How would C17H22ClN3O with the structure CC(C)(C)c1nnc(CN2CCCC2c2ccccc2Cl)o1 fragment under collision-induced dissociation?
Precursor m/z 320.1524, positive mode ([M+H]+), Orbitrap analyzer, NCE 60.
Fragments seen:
165.047:100 130.078:95 125.015:74 129.070:48 194.073:37 68.049:32 69.057:28 56.049:5 142.078:4 128.062:4 158.097:3 166.042:3 177.047:3 115.054:2 147.081:2 151.031:2
